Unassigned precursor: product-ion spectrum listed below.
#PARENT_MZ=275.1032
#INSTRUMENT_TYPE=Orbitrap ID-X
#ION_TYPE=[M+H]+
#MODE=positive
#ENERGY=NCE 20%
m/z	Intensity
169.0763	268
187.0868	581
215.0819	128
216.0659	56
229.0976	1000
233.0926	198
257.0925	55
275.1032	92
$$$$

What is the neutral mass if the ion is [M+H]+? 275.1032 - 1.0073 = 274.0959 Da.
The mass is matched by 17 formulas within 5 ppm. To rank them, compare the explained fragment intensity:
C14H14N2O4 +2.1 ppm, 100%
C6H16ClFN6O3 +1.0 ppm, 63%
C12H16F2N2OS +2.9 ppm, 14%
C15H10N6 -2.8 ppm, 12%
Formula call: C14H14N2O4 | +2.1 ppm | RDBE 9
Consistent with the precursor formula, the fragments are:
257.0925 C14H13N2O3+, loss of water (H2O)
233.0926 C12H13N2O3+, loss of ketene (C2H2O)
229.0976 C13H13N2O2+, loss of formic acid (or H2O + CO) (CH2O2)
216.0659 C12H10NO3+, loss of C2H5NO
215.0819 C12H11N2O2+, loss of C2H4O2
187.0868 C11H11N2O+, loss of C3H4O3
169.0763 C11H9N2+, loss of C3H6O4
Substructure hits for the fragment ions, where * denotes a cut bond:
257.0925 *C(=O)C(Cc1c[nH]c2ccccc(=O)c12)NC(C)=O
233.0926 *NC(Cc1c[nH]c2ccccc(=O)c12)C(=O)O
229.0976 *C(Cc1c[nH]c2ccccc(=O)c12)NC(C)=O
216.0659 *C(Cc1c[nH]c2ccccc(=O)c12)C(=O)O
The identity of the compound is CC(=O)NC(Cc1c[nH]c2ccccc(=O)c12)C(=O)O, formula C14H14N2O4.
